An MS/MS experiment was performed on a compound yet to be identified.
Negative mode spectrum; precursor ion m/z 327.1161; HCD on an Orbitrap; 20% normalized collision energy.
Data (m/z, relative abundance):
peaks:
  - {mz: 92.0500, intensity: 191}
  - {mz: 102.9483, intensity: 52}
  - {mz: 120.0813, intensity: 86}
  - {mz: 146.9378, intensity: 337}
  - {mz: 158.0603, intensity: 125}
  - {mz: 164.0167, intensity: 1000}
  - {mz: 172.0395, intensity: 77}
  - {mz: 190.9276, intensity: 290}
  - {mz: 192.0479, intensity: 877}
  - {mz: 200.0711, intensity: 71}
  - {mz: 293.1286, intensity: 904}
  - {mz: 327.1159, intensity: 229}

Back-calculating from [M-H]-, 327.1161 + 1.0073 yields a neutral mass of 328.1234 Da.
My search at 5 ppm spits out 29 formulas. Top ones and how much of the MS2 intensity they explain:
C13H21ClN6S -1.0 ppm, 59%
C9H19F2N6O3P +2.9 ppm, 61%
C10H16N8O5 -3.0 ppm, 59%
C18H20N2O2S -3.6 ppm, 83%
In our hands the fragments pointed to C18H20N2O2S: -3.6 ppm, RDBE 10.
Going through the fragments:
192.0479 C10H10NOS-, loss of C8H9NO
164.0167 C8H6NOS-, loss of C10H13NO
120.0813 C8H10N-, loss of C10H9NO2S
92.0500 C6H6N-, loss of C12H13NO2S
Fragment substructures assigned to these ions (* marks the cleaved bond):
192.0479 *SCC(=O)Nc1ccc(C)cc1C
164.0167 *SCC(=O)Nc1ccccc1
120.0813 *Nc1ccc(C)cc1C
92.0500 *Nc1ccccc1
Match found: C18H20N2O2S / Cc1ccc(NC(=O)CSCC(=O)Nc2ccccc2)c(C)c1
